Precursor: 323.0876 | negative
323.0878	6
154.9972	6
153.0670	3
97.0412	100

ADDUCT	[M-H]-
NEUTRAL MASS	324.0944
FORMULA	C15H17FN2O3S
SMILES	COc1ccc(CSC(C)C(=O)Nc2cc(C)no2)cc1F
INSTRUMENT	Bruker timsTOF Pro 2
COLLISION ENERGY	20/40/60 eV combined
CCS	177.1
